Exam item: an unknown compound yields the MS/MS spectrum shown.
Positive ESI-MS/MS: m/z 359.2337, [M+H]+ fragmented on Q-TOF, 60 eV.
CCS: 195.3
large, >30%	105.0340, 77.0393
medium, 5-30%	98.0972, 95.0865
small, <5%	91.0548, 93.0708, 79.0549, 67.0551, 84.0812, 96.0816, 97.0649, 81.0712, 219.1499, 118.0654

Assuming [M+H]+, subtracting the adduct gives 359.2337 - 1.0073 = 358.2264 Da for the neutral.
Taking C21H30N2O3 from the 29 candidates at 10 ppm (+2.2 ppm error, RDBE 8).
Here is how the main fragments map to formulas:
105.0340 C7H5O+, loss of C14H26N2O2; benzoyl
98.0972 C6H12N+, loss of C15H19NO3
95.0865 C7H11+, loss of C14H20N2O3
93.0708 C7H9+, loss of C14H22N2O3
91.0548 C7H7+, loss of C14H24N2O3
79.0549 C6H7+, loss of C15H24N2O3
77.0393 C6H5+, loss of C15H26N2O3; phenyl
Assign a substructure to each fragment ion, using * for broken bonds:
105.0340 *C(=O)c1ccccc1
98.0972 *CC1CCCN(*)C1
79.0549 *c1ccccc1
77.0393 *c1ccccc1
Spectrum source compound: C1COCCC1CCC(=O)N1CCCC(CNC(=O)c2ccccc2)C1, C21H30N2O3.
